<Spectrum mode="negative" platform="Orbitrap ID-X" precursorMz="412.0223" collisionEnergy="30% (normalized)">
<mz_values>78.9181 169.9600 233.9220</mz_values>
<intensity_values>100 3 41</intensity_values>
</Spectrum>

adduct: [M-H]-
formula: C17H20BrNO4S
fragments: 233.9220 C6H5BrNO2S-
smiles: Cc1ccc(C(CNS(=O)(=O)c2ccccc2Br)OCCO)cc1
